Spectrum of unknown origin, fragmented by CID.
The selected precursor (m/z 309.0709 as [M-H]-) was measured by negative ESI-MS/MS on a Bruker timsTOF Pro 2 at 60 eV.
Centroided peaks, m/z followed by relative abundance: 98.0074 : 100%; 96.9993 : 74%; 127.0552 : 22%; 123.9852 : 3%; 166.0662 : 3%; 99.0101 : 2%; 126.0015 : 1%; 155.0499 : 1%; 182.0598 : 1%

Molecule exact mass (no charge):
310.0776
Parent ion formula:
C17H13N2O2S-
List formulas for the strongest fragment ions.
127.0552 C10H7-; 98.0074 C4H4NS-; 96.9993 C4H3NS-
What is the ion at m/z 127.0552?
C10H7-
Neutral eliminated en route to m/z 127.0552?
C7H6N2O2S
Chemical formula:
C17H14N2O2S
RDBE:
12
Identify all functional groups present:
amide; benzene ring; thiophene
Report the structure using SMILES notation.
O=C(CNC(=O)c1ccc2ccccc2c1)Nc1ccsc1
